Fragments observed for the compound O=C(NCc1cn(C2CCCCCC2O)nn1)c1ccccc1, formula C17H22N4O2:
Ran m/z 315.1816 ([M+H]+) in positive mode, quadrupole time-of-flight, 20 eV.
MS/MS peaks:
95.086	10
105.034	28
122.060	4
148.112	4
158.061	4
166.123	32
185.083	4
203.093	61
315.182	100
